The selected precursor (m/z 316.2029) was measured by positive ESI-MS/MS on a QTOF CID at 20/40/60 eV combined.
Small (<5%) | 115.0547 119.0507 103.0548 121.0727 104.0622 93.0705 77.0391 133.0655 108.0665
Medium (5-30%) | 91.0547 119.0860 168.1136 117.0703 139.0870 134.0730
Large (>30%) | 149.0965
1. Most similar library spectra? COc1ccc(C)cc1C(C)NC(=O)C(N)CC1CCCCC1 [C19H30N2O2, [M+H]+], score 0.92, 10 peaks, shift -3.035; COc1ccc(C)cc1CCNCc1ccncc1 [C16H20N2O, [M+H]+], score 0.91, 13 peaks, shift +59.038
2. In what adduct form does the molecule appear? [M+H]+
3. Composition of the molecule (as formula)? C18H25N3O2
4. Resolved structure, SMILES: COc1ccc(C(C)NCC2CCOC2c2ncc[nH]2)cc1C
5. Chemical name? {[(2R,3S)-2-(1H-imidazol-2-yl)oxolan-3-yl]methyl}[1-(4-methoxy-3-methylphenyl)ethyl]amine
